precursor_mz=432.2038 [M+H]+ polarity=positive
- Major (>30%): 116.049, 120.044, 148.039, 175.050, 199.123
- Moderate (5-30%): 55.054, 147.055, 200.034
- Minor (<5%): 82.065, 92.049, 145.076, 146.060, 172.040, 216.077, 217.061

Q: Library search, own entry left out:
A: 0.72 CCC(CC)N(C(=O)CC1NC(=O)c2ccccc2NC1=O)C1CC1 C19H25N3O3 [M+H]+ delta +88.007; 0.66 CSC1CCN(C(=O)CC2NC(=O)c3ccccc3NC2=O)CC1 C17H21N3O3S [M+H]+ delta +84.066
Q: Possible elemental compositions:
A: C15H34ClN5O5S (-0.9 ppm), C24H25N5O3 (+1.8 ppm), C22H30N3O4P (-2.0 ppm); 62 CHNOPSFCl formulas within 5 ppm
Q: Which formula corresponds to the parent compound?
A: C24H25N5O3
Q: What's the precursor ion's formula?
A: C24H26N5O3+
Q: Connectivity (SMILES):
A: C(C(=O)NC1CCN(Cc2ccc(C#N)cc2)CC1)C1NC(=O)c2ccccc2NC1=O
Q: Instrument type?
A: Orbitrap ID-X
Q: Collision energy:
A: NCE 60
